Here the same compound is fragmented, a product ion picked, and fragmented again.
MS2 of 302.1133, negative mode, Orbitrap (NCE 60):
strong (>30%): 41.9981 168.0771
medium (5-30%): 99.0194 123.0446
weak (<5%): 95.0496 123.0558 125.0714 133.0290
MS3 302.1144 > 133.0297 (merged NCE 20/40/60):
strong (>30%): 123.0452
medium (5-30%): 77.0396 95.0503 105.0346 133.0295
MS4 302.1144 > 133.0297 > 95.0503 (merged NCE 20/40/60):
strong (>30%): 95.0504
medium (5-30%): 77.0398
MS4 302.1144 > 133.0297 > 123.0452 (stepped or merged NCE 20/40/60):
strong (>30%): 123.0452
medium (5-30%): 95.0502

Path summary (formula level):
C15H16N3O4- -(C7H11N3O2)-> C8H5O2-
- Ion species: [M-H]-
- Which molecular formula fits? C15H17N3O4
- SMILES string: O=C1NC(=O)C2(CCCN(C(=O)Cc3ccc(O)cc3)C2)N1
